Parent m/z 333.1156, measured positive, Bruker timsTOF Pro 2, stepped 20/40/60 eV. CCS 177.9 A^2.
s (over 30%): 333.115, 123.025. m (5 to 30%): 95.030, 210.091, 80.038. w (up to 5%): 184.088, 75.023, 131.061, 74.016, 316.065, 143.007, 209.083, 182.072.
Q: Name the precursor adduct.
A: [M+H]+
Q: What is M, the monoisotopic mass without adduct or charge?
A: 332.1073
Q: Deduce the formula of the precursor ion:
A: C19H14FN4O+
Q: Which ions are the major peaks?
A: 123.025 C7H4FO+, 95.030 C6H4F+
Q: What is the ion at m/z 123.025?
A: C7H4FO+
Q: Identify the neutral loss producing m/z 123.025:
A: C12H10N4
Q: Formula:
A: C19H13FN4O
Q: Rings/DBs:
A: 15
Q: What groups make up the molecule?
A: amide, benzene ring, imidazole, pyrimidine, aryl fluoride
Q: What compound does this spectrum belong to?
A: 4-fluoro-N-{2-phenylimidazo[1,2-a]pyrimidin-3-yl}benzamide
Q: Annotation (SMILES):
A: O=C(Nc1c(-c2ccccc2)nc2ncccn12)c1ccc(F)cc1
